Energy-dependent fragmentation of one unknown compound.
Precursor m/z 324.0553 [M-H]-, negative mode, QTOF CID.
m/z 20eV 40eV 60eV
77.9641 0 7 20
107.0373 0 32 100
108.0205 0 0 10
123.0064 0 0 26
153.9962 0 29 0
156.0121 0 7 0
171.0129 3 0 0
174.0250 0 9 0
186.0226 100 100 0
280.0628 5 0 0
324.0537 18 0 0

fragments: 186.0226 C7H8NO3S-; 153.9962 C6H4NO2S-; 108.0205 C6H4O2-; 77.9641 NO2S-
formula: C14H15NO6S
smiles: COc1ccc(C(=O)O)cc1S(=O)(=O)NCc1ccoc1C
